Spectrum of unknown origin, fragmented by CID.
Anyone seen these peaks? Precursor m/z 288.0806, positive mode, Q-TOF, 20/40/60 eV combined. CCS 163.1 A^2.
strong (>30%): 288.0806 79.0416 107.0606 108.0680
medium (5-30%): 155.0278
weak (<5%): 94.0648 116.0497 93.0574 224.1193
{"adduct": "[M+H]+", "formula": "C14H13N3O2S", "name": "1-(4-cyanophenyl)-N-[(pyridin-3-yl)methyl]methanesulfonamide", "smiles": "N#Cc1ccc(CS(=O)(=O)NCc2cccnc2)cc1"}
